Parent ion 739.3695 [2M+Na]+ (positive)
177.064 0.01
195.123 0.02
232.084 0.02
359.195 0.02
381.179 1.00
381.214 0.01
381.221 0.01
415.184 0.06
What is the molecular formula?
C20H26N2O4
RDBE:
9
Compound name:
1-{3-[5-(hydroxymethyl)-1,2-oxazol-3-yl]azetidin-1-yl}-2-[5-methyl-2-(propan-2-yl)phenoxy]propan-1-one
Which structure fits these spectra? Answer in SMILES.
Cc1ccc(C(C)C)c(OC(C)C(=O)N2CC(c3cc(CO)on3)C2)c1
Which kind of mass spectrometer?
Bruker timsTOF Pro 2
Which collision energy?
40 eV
CCS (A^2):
271.2
